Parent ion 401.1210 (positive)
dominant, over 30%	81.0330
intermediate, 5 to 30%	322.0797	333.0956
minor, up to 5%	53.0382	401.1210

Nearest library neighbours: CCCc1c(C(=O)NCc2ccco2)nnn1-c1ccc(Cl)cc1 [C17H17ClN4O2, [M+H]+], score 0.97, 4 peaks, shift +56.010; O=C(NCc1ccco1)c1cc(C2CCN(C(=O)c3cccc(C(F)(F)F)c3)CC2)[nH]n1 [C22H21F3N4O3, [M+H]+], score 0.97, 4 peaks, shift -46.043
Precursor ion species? [M+H]+
State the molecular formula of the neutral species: C20H15F3N4O2
Output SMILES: Cc1ccc(-c2cc(C(F)(F)F)n3nc(C(=O)NCc4ccco4)cc3n2)cc1
Instrument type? Orbitrap ID-X
Collision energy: NCE 20%
